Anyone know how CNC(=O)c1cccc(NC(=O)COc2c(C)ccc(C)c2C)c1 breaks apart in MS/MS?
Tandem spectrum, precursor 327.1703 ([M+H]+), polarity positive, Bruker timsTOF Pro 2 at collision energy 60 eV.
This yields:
dominant, > 30 %	77.0385 [C6H5+], 91.0545 [C7H7+], 104.0499 [C7H6N+], 106.0655 [C7H8N+], 119.0859 [C9H11+], 121.0651 [C8H9O+], 132.0448 [C8H6NO+], 134.0603 [C8H8NO+], 160.0398 [C9H6NO2+]
intermediate, 5–30 %	79.0541 [C6H7+], 93.0701 [C7H9+], 103.0544 [C8H7+], 104.0623 [C8H8+], 117.0702 [C9H9+], 120.0446 [C7H6NO+]
Collision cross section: 192.6
